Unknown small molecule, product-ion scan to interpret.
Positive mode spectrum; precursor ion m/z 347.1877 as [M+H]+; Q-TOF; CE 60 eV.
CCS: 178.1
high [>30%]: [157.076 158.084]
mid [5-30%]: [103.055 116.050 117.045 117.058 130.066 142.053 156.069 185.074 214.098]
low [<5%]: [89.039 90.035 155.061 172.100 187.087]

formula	C21H22N4O
smiles	O=C(c1ccc2nc(C)c(C)nc2c1)N1CCC(Nc2ccccc2)C1
